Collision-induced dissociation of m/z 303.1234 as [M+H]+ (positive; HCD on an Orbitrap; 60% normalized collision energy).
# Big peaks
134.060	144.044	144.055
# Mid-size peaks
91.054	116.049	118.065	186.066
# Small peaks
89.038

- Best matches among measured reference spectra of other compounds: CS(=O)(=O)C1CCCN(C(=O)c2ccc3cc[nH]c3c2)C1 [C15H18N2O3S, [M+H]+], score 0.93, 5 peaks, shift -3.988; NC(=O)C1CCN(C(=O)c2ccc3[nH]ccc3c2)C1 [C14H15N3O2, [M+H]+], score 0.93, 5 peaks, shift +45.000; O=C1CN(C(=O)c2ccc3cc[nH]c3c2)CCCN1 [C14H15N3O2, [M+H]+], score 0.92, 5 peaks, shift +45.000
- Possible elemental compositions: C11H24Cl2N2O3 (-0.9 ppm), C14H19FO6 (-1.5 ppm), C18H14N4O (-2.1 ppm), C15H23FOS2 (-4.3 ppm), C9H22N2O7S (+4.5 ppm); 20 CHNOPSFCl formulas within 5 ppm
- Formula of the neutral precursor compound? C18H14N4O
- Peak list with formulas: 144.044 C9H6NO+; 118.065 C8H8N+; 116.049 C8H6N+
- Total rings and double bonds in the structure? 14
- Give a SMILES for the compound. O=C(Nc1cn[nH]c1-c1ccccc1)c1ccc2[nH]ccc2c1
